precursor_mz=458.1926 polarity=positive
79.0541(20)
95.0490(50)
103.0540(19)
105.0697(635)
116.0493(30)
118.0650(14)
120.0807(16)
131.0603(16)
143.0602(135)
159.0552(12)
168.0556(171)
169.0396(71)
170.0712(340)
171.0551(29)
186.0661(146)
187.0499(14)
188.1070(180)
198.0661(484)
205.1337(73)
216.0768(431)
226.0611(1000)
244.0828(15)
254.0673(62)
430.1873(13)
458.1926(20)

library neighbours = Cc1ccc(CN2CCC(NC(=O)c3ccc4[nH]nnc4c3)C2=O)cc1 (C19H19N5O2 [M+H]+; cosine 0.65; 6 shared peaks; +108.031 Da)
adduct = [M+H]+
neutral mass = 457.1862
candidate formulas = C15H28F5N3O7 (+1.3 ppm), C24H23N7O3 (-2.0 ppm), C24H28F5NS (-2.1 ppm), C15H31F4N3O6S (-3.6 ppm); 97 CHNOPSFCl formulas within 5 ppm
formula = C24H23N7O3
smiles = O=C(Cn1cnc2c(nnn2-c2ccccc2)c1=O)NCc1ccccc1CN1CCCC1=O
instrument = Orbitrap ID-X
collision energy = NCE 20/30/60 merged
